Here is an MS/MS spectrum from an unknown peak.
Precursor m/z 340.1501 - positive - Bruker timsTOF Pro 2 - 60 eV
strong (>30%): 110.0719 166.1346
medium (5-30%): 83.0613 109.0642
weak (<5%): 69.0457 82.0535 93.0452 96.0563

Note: [M+H]+ assumed; M = 340.1501 - 1.0073 = 339.1428 Da.
There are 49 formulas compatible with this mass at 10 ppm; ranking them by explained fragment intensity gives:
C15H21N3O6 -0.6 ppm, 100%
C14H16F3N7 +2.6 ppm, 100%
C16H22FN3O2S +3.4 ppm, 100%
Same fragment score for C16H22FN3O2S and C15H21N3O6; reported formula C16H22FN3O2S (error +3.4 ppm, RDBE 7).
Key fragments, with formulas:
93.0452 C5H5N2+, loss of C11H18FNO2S
83.0613 C4H7N2+, loss of C12H16FNO2S
82.0535 C4H6N2+, loss of C12H17FNO2S
Fragment-to-structure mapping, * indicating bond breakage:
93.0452 *Cc1cc(*)n(C)n1
83.0613 *c1cc(*)n(C)n1
82.0535 *c1cc(*)n(C)n1
What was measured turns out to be Cc1cc(F)cc(S(=O)(=O)Nc2cc(CC(C)(C)C)nn2C)c1, i.e. C16H22FN3O2S.
